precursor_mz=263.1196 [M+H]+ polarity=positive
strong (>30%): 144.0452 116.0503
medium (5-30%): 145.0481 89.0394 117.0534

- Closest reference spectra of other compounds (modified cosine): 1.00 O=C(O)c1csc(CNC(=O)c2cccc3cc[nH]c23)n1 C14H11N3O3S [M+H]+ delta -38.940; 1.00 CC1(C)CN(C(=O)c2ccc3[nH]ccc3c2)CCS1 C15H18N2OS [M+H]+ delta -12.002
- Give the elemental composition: C14H15FN2O2
- Which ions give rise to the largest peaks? 144.0452 C6H7FNO2+, 116.0503 C5H7FNO+, 89.0394 C4H6FO+
- Assigned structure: O=C(c1ccc2cc[nH]c2c1)N1CC(F)CC1CO
- Instrument: Bruker timsTOF Pro 2
- Energy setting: 40 eV
- CCS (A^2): 158.9
